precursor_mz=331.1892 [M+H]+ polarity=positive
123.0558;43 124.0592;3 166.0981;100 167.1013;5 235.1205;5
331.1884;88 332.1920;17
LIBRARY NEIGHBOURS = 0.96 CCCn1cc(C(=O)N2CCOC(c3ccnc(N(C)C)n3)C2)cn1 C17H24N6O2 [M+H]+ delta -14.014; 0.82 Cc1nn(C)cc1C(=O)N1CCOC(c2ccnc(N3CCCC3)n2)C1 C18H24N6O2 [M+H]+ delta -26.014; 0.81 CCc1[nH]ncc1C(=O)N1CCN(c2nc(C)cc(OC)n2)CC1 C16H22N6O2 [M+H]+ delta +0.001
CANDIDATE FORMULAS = C18H25F3O2 (+3.8 ppm), C16H22N6O2 (+4.5 ppm), C15H26N2O6 (+8.6 ppm); 33 CHNOPSFCl formulas within 10 ppm
FORMULA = C16H22N6O2
SMILES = CCn1cc(C(=O)N2CCOC(c3ccnc(N(C)C)n3)C2)cn1
INSTRUMENT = Bruker timsTOF Pro 2
COLLISION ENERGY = 20 eV
CCS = 183.6
